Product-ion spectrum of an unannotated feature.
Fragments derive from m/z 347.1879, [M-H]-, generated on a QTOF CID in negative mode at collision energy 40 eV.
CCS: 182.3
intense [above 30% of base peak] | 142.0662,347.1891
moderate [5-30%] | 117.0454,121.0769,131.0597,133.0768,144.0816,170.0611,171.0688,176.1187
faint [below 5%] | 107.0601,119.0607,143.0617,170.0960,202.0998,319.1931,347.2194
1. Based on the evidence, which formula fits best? C21H24N4O
2. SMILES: Cc1ccncc1N1CCN(C(=O)Cc2c[nH]c3c(C)cccc23)CC1
